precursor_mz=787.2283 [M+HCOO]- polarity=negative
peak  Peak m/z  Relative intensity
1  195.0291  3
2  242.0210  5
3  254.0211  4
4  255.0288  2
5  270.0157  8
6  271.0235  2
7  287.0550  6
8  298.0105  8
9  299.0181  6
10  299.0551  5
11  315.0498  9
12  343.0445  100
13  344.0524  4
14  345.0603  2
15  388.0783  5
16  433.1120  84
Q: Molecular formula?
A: C33H42O19
Q: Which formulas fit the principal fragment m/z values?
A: 433.1120 C21H21O10-, 388.0783 C19H16O9-, 343.0445 C17H11O8-, 270.0157 C14H6O6-, 242.0210 C13H6O5-
Q: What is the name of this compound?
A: Troxerutin
Q: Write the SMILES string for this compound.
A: CC1OC(OCC2OC(Oc3c(-c4ccc(OCCO)c(OCCO)c4)oc4cc(OCCO)cc(O)c4c3=O)C(O)C(O)C2O)C(O)C(O)C1O
Q: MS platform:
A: Orbitrap ID-X
Q: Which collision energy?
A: NCE 15/20/60 merged
